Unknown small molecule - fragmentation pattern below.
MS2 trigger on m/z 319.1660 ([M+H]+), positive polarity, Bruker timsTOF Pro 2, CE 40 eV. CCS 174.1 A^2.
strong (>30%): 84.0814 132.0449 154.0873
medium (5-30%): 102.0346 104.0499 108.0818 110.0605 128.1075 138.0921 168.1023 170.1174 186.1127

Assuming [M+H]+, what neutral mass results? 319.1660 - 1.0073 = 318.1587 Da.
10 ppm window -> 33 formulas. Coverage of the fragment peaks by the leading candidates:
C10H22N8O2S +0.3 ppm, 70%
C17H22N2O4 +2.4 ppm, 100%
C15H19FN6O -5.4 ppm, 75%
C11H23N6O3P +5.7 ppm, 70%
C10H19FN8O3 +7.3 ppm, 70%
Note: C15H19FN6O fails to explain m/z 154.0873, but C17H22N2O4 accounts for it as C8H12NO2+.
C17H22N2O4 explains the most fragment signal, so it is taken as the formula (+2.4 ppm, 8 rings plus double bonds).
The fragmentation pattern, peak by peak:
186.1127 C9H16NO3+, loss of C8H7NO
168.1023 C9H14NO2+, loss of C8H9NO2
154.0873 C8H12NO2+, loss of C9H11NO2
138.0921 C8H12NO+, loss of C9H11NO3
132.0449 C8H6NO+, loss of C9H17NO3
110.0605 C6H8NO+, loss of C11H15NO3
108.0818 C7H10N+, loss of C10H13NO4
104.0499 C7H6N+, loss of C10H17NO4
84.0814 C5H10N+, loss of C12H13NO4
Substructure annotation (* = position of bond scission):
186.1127 *C(=O)N1CC(COC)OC(C)(C)C1
168.1023 *CC(=O)N1CC(C*)OC(C)(C)C1
132.0449 *COc1ccccc1C#N
110.0605 *C1CN(*)CC(C)(C)O1
Best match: C1C(COC)OC(C)(C)CN1C(=O)COc1ccccc1C#N [C17H22N2O4]
